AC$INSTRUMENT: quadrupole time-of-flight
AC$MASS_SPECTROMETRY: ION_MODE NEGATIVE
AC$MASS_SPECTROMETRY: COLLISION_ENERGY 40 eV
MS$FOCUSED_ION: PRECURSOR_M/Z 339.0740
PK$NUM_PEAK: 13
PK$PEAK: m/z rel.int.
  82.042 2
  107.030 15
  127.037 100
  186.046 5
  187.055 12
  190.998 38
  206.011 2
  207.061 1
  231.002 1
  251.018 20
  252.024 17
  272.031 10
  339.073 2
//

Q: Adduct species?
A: [M-H]-
Q: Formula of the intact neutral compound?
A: C14H14F2N4O2S
Q: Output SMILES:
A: Cc1cc(F)c(S(=O)(=O)Nc2ccn(CCCC#N)n2)cc1F
